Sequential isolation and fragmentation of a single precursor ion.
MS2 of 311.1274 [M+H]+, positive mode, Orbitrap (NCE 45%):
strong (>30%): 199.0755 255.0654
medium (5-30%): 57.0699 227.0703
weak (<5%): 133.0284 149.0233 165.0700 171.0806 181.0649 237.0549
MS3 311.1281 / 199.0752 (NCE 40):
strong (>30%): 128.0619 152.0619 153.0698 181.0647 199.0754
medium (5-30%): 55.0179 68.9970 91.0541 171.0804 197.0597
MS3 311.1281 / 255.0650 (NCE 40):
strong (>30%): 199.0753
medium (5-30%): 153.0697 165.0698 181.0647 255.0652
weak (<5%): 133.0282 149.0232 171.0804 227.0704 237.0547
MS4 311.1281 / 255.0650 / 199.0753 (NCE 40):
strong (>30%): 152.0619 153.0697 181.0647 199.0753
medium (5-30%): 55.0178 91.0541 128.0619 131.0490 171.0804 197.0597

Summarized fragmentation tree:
C19H19O4+, minus C4H8 gives C15H11O4+, minus C2O2 gives C13H11O2+
Question: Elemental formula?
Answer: C19H18O4
Question: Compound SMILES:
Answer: CCCCOc1ccc(-c2cc3ccc(O)cc3oc2=O)cc1
